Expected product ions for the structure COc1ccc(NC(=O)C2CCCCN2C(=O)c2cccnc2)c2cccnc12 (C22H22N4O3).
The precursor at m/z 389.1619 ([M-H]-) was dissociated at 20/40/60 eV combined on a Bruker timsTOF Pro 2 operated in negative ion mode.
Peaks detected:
# +++ 30-100%
185.036 [C10H5N2O2-], 389.162 [C22H21N4O3-]
# ++ 5-30%
129.046 [C8H5N2-], 157.041 [C9H5N2O-], 374.140 [C21H18N4O3-]
# + 0-5%
189.103 [C11H13N2O-]
